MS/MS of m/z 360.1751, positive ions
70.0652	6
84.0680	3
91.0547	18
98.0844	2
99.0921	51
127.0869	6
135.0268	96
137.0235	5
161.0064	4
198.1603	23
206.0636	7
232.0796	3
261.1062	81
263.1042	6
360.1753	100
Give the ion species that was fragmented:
[M+H]+
Monoisotopic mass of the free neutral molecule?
359.1667
Which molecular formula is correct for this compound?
C19H25N3O2S
Assigned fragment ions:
261.1062 C14H17N2OS+, 206.0636 C11H12NOS+, 198.1603 C10H20N3O+, 135.0268 C8H7S+, 127.0869 C6H11N2O+, 99.0921 C5H11N2+, 91.0547 C7H7+, 70.0652 C4H8N+
Characteristic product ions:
91.0547 = benzyl/tropylium, 70.0652 = pyrrolinium (proline/pyrrolidine immonium)
Deduced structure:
O=C(CN1CCN(C(=O)C2Cc3ccccc3S2)CC1)N1CCCC1
Which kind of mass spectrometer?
Bruker timsTOF Pro 2
Collision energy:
stepped 20/40/60 eV
Collision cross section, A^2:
194.6
